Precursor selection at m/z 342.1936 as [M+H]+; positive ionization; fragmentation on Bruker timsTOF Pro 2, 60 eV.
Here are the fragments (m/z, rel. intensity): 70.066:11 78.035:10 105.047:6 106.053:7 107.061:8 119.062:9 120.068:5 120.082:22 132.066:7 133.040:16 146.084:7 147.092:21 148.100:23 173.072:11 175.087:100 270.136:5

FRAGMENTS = 175.087 C10H11N2O+; 173.072 C10H9N2O+; 148.100 C9H12N2+; 147.092 C9H11N2+; 133.040 C7H5N2O+; 120.082 C8H10N+; 78.035 C5H4N+; 70.066 C4H8N+
FORMULA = C18H23N5O2
RDBE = 10
SMILES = O=C(Nc1cnn(CC2CCCO2)c1)c1ccc(N2CCCC2)nc1
